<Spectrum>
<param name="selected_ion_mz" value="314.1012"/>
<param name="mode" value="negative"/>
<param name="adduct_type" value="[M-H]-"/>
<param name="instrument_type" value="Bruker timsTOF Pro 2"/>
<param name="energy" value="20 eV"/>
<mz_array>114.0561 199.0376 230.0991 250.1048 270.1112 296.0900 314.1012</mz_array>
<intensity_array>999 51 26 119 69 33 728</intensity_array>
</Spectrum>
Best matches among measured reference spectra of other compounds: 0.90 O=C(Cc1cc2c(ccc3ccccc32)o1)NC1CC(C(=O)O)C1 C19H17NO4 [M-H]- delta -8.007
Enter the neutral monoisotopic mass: 315.1082
Write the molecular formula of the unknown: C15H16F3NO3
What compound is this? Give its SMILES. O=C(O)C1CCCN1C(=O)CCc1ccc(C(F)(F)F)cc1
Common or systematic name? (2R)-1-{3-[4-(trifluoromethyl)phenyl]propanoyl}pyrrolidine-2-carboxylic acid
